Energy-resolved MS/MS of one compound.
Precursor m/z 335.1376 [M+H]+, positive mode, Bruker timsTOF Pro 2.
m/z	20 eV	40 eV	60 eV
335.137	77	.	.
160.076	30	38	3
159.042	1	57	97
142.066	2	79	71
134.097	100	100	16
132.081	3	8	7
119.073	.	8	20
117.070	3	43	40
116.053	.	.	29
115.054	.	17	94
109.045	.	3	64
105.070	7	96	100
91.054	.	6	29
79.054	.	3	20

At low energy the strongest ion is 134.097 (C9H12N+), but at high energy 105.070 (C8H9+) outgrows it.
1. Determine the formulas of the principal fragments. 160.076 C10H10NO+, 159.042 C8H6F3+, 142.066 C10H8N+, 134.097 C9H12N+, 119.073 C8H9N+, 117.070 C9H9+, 115.054 C9H7+, 109.045 C7H6F+
2. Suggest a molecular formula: C18H17F3N2O
3. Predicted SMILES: O=C(NCc1cccc(C(F)(F)F)c1)N1CCc2ccccc2C1
